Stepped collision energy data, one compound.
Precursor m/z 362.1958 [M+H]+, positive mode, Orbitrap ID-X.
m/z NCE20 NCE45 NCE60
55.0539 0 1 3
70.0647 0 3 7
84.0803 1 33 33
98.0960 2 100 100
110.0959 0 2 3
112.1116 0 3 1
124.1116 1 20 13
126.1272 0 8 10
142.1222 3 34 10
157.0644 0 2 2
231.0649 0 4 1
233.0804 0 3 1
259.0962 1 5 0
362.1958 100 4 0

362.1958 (C20H28NO5+) rules the low-energy spectrum, and 98.0960 (C6H12N+) rules the high-energy one.
1. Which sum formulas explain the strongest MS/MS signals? 142.1222 C8H16NO+; 126.1272 C8H16N+; 124.1116 C8H14N+; 98.0960 C6H12N+; 84.0803 C5H10N+
2. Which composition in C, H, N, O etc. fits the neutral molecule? C20H27NO5
3. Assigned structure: CCOC(=O)c1oc2cccc(OCC(O)CN3CCCCC3)c2c1C
